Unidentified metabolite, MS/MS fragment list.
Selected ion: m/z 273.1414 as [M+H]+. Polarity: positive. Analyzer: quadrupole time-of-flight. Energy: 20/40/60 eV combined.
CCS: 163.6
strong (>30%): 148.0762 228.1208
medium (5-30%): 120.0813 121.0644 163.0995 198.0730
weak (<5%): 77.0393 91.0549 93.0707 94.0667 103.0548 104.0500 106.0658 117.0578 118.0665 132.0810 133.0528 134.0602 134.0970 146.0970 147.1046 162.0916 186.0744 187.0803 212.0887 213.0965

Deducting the [M+H]+ adduct from the precursor gives 273.1414 - 1.0073 = 272.1341 Da.
Elemental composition C13H18F2N2O2 (+1.8 ppm, RDBE 5), picked from 17 formulas within 10 ppm.
The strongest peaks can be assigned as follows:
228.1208 C12H16F2NO+, loss of formamide (or NH3 + CO) (CH3NO)
213.0965 C11H13F2NO+, loss of C2H6NO
198.0730 C10H10F2NO+, loss of C3H9NO
163.0995 C10H13NO+, loss of C3H6F2NO
148.0762 C9H10NO+, loss of C4H9F2NO
121.0644 C8H9O+, loss of C5H10F2N2O
120.0813 C8H10N+, loss of C5H9F2NO2
Bond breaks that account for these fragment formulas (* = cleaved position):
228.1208 *C(CC)Nc1ccc(C)c(OCC(F)F)c1
198.0730 *C(*)Nc1ccc(C)c(OCC(F)F)c1
163.0995 *Oc1cc(NC(*)CC)ccc1C
121.0644 *COc1cc(*)ccc1C
The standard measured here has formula C13H18F2N2O2 and structure CCC(Nc1ccc(C)c(OCC(F)F)c1)C(N)=O.
Note: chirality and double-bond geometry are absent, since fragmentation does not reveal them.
